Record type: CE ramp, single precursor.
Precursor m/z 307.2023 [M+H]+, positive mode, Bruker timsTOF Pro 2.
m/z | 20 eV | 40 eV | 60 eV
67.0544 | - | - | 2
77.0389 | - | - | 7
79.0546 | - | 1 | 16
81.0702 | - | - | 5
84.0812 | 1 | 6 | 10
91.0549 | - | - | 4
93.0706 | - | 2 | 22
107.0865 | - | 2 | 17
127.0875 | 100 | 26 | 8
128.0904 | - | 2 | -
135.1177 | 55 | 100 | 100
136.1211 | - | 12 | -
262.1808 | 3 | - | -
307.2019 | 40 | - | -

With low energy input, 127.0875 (C6H11N2O+) is the prominent product ion; with high energy input, 135.1177 (C10H15+) is.
fragments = 135.1177 C10H15+; 127.0875 C6H11N2O+; 107.0865 C8H11+; 93.0706 C7H9+; 79.0546 C6H7+
formula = C17H26N2O3
smiles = NC(=O)N1CCCC1COC(=O)C12CC3CC(CC(C3)C1)C2
